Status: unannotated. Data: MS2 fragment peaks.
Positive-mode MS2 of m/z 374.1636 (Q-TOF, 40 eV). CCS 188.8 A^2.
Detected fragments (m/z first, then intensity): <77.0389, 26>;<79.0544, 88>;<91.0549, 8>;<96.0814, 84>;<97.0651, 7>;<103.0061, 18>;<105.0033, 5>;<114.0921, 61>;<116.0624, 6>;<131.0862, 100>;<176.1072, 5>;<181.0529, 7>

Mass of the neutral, [M+H]+ basis: 374.1636 - 1.0073 = 373.1563 Da
73 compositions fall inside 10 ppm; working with C20H24ClN3O2 (+1.7 ppm; RDBE 10).
What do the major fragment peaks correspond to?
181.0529 C9H10ClN2+, loss of C11H15NO2
131.0862 C10H11+, loss of C10H14ClN3O2
114.0921 C6H12NO+, loss of C14H13ClN2O
103.0061 C3H4ClN2+, loss of C17H21NO2
97.0651 C6H9O+, loss of C14H16ClN3O
96.0814 C6H10N+, loss of C14H15ClN2O2
91.0549 C7H7+, loss of C13H18ClN3O2; benzyl/tropylium
79.0544 C6H7+, loss of C14H18ClN3O2
77.0389 C6H5+, loss of C14H20ClN3O2; phenyl
Explained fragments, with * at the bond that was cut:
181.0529 *C1CC(Cn2cc(Cl)cn2)CC1*
131.0862 *Cc1cccc(C2CC2)c1
114.0921 *CC1CC(O)C(N*)C1
103.0061 *n1cc(Cl)cn1
Solution: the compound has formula C20H24ClN3O2 and SMILES O=C(Cc1cccc(C2CC2)c1)NC1CC(Cn2cc(Cl)cn2)CC1O.
